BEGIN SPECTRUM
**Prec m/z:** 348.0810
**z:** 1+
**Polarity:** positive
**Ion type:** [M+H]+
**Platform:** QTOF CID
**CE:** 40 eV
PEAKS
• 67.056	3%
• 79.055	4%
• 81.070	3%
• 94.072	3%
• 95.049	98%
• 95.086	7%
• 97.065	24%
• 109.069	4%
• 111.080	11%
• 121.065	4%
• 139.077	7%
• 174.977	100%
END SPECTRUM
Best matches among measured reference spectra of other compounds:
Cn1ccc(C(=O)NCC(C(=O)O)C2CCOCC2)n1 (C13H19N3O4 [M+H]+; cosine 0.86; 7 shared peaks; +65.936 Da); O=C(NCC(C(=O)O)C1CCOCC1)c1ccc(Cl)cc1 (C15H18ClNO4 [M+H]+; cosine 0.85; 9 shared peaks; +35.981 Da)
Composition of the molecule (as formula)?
C15H16ClF2NO4
Structure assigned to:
3-[(2-chloro-4,5-difluorophenyl)formamido]-2-(oxan-4-yl)propanoic acid
What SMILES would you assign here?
O=C(NCC(C(=O)O)C1CCOCC1)c1cc(F)c(F)cc1Cl
